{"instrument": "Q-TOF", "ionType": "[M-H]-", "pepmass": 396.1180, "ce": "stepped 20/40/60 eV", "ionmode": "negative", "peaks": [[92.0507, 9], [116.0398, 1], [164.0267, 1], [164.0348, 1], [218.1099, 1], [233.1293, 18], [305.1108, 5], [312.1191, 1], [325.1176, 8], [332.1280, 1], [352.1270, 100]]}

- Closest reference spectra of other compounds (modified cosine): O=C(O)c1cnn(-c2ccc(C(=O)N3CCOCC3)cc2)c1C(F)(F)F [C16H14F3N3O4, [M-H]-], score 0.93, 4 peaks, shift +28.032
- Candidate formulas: C12H26ClF2N3O5S (+0.8 ppm), C18H18F3N3O4 (+0.8 ppm), C20H22ClF2NO3 (-0.9 ppm), C23H21ClFNO2 (+2.0 ppm), C25H20NO2P (+5.3 ppm); 147 CHNOPSFCl formulas within 10 ppm
- Top-ranked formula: C18H18F3N3O4
- Which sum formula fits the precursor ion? C18H17F3N3O4-
- Note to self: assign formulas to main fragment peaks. 352.1270 C17H17F3N3O2-, 92.0507 C6H6N-
- Canonical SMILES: FC(F)(F)c1c(C(=O)O)cnn1-c1ccc(C(=O)NC(COC)C2CC2)cc1
- Proposed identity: 1-{4-[(1-cyclopropyl-2-methoxyethyl)carbamoyl]phenyl}-5-(trifluoromethyl)-1H-pyrazole-4-carboxylic acid
